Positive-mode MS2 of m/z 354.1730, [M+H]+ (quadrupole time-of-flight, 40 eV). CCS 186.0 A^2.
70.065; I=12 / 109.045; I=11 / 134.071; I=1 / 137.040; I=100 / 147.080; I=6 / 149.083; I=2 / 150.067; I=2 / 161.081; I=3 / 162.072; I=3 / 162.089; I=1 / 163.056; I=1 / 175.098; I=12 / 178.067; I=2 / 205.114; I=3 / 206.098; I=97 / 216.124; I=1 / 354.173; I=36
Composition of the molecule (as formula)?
C19H20FN5O
Telltale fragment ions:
109.045 = fluorobenzyl
Give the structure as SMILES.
Cc1ccc(C(=O)N2CCN(c3ccnc4c3cnn4C)CC2)cc1F
